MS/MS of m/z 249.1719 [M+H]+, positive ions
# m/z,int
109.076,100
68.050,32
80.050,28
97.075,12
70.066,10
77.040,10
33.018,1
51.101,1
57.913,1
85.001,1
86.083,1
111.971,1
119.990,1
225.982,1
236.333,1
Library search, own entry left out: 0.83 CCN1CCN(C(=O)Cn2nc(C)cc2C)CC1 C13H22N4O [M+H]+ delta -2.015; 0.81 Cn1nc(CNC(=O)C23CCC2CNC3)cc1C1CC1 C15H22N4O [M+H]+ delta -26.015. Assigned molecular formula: C13H20N4O. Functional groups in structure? amide; secondary amine; piperidine; pyrazole. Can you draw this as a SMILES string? Cc1n[nH]c(C)c1CNC(=O)C1C2CCNCC21. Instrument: Bruker timsTOF Pro 2. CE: 60 eV.
